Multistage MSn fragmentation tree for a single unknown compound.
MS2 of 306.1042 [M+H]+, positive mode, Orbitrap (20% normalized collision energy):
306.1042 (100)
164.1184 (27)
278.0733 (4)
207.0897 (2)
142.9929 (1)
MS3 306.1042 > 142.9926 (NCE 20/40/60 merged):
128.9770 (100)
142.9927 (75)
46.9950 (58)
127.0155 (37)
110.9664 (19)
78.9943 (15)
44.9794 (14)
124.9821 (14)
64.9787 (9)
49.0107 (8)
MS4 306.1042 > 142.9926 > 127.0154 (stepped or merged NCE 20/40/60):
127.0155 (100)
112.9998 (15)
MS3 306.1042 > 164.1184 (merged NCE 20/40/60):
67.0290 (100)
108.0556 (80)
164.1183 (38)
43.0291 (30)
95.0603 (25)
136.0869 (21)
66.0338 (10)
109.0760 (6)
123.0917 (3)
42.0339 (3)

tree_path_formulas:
C11H21N3O3PS+ -(C9H13N3)-> C2H8O3PS+
C11H21N3O3PS+ -(C2H7O3PS)-> C9H14N3+
Neutral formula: C11H20N3O3PS. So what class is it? Thiophosphoric acid esters. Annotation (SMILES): CCN(CC)c1nc(C)cc(OP(=S)(OC)OC)n1. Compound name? Pirimiphos-methyl.
